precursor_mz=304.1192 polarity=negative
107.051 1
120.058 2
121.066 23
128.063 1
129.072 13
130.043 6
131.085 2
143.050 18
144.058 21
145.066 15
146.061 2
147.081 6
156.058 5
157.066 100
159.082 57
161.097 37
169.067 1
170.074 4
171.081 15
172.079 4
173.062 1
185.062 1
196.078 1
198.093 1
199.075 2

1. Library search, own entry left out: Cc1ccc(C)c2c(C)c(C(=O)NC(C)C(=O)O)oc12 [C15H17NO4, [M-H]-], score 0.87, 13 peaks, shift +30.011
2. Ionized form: [M-H]-
3. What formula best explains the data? C16H19NO5
4. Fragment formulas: 171.081 C12H11O-, 161.097 C11H13O-, 159.082 C11H11O-, 157.066 C11H9O-, 145.066 C10H9O-, 144.058 C10H8O-, 143.050 C10H7O-, 129.072 C10H9-
5. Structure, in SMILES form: Cc1ccc(C)c2c(C)c(C(=O)NC(C(=O)O)C(C)O)oc12
6. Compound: (2S,3R)-3-hydroxy-2-[(3,4,7-trimethyl-1-benzofuran-2-yl)formamido]butanoic acid
7. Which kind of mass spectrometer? Bruker timsTOF Pro 2
8. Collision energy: 60 eV
9. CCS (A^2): 178.3
